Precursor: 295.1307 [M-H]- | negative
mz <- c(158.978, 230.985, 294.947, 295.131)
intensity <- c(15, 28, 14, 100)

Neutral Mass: 296.1386
Candidate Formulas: C15H16N6O (-2.0 ppm), C7H18ClFN10 (-2.9 ppm), C12H22F2N2O2S (+3.3 ppm); 16 CHNOPSFCl formulas within 5 ppm
Formula: C15H16N6O
Instrument: Orbitrap ID-X
Collision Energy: NCE 20
